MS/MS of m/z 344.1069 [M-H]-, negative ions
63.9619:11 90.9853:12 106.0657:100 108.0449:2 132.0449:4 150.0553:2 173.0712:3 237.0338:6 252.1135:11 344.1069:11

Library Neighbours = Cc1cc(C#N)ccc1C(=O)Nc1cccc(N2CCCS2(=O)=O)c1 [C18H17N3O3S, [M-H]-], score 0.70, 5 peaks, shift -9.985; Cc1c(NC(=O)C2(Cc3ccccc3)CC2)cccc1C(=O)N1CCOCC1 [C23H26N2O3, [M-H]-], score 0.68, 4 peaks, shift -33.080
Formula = C17H19N3O3S
Groups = amide, aniline nitrogen, sulfonamide, benzene ring, pyridine
Smiles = c1ccc(NC(=O)Cc2ccc(C)nc2)cc1N1CCCS1(=O)=O
Instrument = Orbitrap ID-X
Collision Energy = NCE 30%
